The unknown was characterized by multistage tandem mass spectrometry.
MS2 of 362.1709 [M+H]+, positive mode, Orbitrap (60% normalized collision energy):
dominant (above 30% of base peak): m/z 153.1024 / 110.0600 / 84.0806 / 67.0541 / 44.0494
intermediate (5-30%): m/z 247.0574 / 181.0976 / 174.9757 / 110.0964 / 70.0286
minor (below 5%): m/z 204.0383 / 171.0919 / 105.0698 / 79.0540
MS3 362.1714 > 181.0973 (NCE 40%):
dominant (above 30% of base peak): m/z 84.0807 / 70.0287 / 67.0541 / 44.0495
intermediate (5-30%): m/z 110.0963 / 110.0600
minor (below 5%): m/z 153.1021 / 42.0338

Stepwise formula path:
C18H24N3O5+ -(C9H11NO3)-> C9H13N2O2+
1. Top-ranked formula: C18H23N3O5
2. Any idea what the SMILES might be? COc1ccc(NC(=O)C(C)N2C(=O)NC3(CCCC3)C2=O)cc1OC
